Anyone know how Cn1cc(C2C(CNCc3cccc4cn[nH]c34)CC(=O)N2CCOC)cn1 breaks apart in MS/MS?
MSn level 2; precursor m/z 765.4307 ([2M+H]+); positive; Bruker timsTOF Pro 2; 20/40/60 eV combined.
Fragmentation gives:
131.058 5
131.062 10 C8H7N2+
224.140 5 C11H18N3O2+
309.147 4 C16H17N6O+
383.219 100 C20H27N6O2+
